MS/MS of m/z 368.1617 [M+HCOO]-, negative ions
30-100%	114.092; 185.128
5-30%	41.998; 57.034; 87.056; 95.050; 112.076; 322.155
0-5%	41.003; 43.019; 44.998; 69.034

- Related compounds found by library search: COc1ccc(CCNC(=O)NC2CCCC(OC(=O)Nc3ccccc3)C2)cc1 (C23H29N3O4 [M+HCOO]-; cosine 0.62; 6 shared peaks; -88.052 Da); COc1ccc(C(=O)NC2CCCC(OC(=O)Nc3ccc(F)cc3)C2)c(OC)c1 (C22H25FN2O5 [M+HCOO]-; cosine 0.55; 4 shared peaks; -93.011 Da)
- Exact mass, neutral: 323.1645
- Determine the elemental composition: C16H22FN3O3
- Deduced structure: CCNC(=O)NC1CCCC(OC(=O)Nc2ccc(F)cc2)C1
- Compound: 3-(3-Ethylureido)cyclohexyl (4-fluorophenyl)carbamate
- Which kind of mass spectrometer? Orbitrap ID-X, MSn scans merged into one pseudo-MS2
- Which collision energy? merged NCE 15/20/40/60
